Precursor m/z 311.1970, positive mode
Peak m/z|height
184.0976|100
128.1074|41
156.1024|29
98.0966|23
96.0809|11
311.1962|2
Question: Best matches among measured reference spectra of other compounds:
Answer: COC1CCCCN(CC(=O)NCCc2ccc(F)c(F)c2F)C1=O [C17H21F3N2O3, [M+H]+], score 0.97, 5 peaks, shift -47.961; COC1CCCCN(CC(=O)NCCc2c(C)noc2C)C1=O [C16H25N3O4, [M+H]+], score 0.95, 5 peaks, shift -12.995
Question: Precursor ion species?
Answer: [M+H]+
Question: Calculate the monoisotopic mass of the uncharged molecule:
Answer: 310.1893
Question: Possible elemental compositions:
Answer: C16H26N2O4 (+1.5 ppm), C10H27N6O3P (+4.8 ppm), C9H23FN8O3 (+6.5 ppm), C14H23FN6O (-6.5 ppm), C16H26F4O (-7.3 ppm); 21 CHNOPSFCl formulas within 10 ppm
Question: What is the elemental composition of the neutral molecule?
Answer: C16H26N2O4
Question: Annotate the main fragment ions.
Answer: 184.0976 C9H14NO3+, 156.1024 C8H14NO2+, 128.1074 C7H14NO+, 98.0966 C6H12N+, 96.0809 C6H10N+
Question: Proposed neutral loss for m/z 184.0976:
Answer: C7H13NO
Question: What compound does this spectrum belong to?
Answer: 3-methoxy-1-(2-{6-oxa-2-azaspiro[3.5]nonan-2-yl}-2-oxoethyl)azepan-2-one
Question: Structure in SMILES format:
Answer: COC1CCCCN(CC(=O)N2CC3(CCCOC3)C2)C1=O
Question: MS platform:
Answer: Bruker timsTOF Pro 2
Question: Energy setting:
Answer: stepped 20/40/60 eV
Question: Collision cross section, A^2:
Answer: 175.2
